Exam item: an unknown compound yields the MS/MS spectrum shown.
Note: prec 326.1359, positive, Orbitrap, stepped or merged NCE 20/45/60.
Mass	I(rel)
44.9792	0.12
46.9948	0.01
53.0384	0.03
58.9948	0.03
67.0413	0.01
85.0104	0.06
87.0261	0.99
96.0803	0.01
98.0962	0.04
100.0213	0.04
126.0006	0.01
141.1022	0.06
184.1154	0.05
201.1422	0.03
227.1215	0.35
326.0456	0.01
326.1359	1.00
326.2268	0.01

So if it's [M+H]+, the molecule itself is 326.1359 - 1.0073 = 325.1286 Da.
Candidates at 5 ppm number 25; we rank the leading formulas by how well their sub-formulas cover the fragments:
C15H23N3OS2 +1.1 ppm, 100%
C12H24FN3O2S2 -2.4 ppm, 100%
C12H21F2N3O3S +4.5 ppm, 100%
C14H25ClFNO2S +2.4 ppm, 95%
Parsimony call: C15H23N3OS2 (+1.1 ppm, RDBE 6) beats C12H24FN3O2S2, which covers the fragments equally but needs more heteroatom kinds.
Working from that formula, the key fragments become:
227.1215 C11H19N2OS+, loss of C4H5NS
184.1154 C10H18NS+, loss of C5H6N2OS
141.1022 C7H13N2O+, loss of C8H11NS2
100.0213 C4H6NS+, loss of C11H18N2OS
98.0962 C6H12N+, loss of C9H12N2OS2
87.0261 C4H7S+, loss of C11H17N3OS
85.0104 C4H5S+, loss of C11H19N3OS
44.9792 CHS+, loss of C14H23N3OS
The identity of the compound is O=C(NCC1CCN(C2CCSC2)CC1)Nc1cccs1, formula C15H23N3OS2.
